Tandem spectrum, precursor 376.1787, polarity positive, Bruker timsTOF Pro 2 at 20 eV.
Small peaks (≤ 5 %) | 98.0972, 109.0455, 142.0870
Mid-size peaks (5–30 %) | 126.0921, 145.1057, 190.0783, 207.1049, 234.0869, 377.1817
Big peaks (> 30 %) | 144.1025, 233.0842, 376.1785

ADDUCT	[M+H]+
DIAGNOSTIC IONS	109.0455 = fluorobenzyl
FORMULA	C18H22FN5O3
GROUPS	carboxylic acid, urea, benzene ring, piperidine, aryl fluoride
SMILES	CC1CC(C(=O)O)CN(C(=O)NCc2ncn(Cc3cccc(F)c3)n2)C1
